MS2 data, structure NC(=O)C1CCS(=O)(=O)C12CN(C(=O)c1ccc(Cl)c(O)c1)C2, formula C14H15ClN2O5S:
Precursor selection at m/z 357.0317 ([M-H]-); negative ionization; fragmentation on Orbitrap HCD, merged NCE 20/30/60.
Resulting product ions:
                 mass    relative abundance                   ion
=================================================================
              41.9982                 0.219                  CNO-
              63.9621                 0.153                  O2S-
              64.9698                 0.035                 HO2S-
             120.0452                 0.031               C7H6NO-
             122.0607                 0.161               C7H8NO-
             126.9955                 0.073              C6H4ClO-
             170.0008                 1.000            C7H5ClNO2-
             250.0633                 0.055          C13H13ClNO2-
             265.0378                 0.027         C12H10ClN2O3-
             291.0538                 0.196         C14H12ClN2O3-
             293.0694                 0.173         C14H14ClN2O3-
             357.0315                 0.075        C14H14ClN2O5S-
